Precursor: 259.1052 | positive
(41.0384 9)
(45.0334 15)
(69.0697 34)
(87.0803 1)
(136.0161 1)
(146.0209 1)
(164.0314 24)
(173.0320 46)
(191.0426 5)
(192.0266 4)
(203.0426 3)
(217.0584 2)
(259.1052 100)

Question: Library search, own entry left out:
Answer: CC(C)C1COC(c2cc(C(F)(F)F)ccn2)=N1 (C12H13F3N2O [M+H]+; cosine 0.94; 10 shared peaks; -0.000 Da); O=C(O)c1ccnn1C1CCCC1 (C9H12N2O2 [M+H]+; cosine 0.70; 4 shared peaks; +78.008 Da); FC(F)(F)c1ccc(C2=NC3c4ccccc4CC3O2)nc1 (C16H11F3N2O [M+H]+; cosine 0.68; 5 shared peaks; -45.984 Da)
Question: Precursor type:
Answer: [M+H]+
Question: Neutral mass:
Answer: 258.0980
Question: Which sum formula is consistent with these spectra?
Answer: C12H13F3N2O
Question: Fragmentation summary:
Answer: 173.0320 C7H4F3N2+, 69.0697 C5H9+, 45.0334 C2H5O+
Question: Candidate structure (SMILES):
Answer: CC(C)C1COC(c2ccc(C(F)(F)F)cn2)=N1
Question: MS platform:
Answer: Orbitrap ID-X
Question: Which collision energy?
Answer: stepped or merged NCE 20/30/60
